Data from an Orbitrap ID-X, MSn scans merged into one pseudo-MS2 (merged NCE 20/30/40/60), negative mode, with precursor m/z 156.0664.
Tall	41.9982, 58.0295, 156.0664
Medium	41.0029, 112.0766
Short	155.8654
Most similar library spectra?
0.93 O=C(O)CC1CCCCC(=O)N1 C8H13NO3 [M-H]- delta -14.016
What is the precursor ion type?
[M-H]-
Q: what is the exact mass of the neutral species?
157.0739
Which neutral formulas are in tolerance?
C7H11NO3 (-1.4 ppm)
Which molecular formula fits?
C7H11NO3
Which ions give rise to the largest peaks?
112.0766 C6H10NO-, 58.0295 C2H4NO-, 41.9982 CNO-
Can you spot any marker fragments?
41.9982 = cyanate
Structure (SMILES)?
O=C(O)CC1CCCC(=O)N1
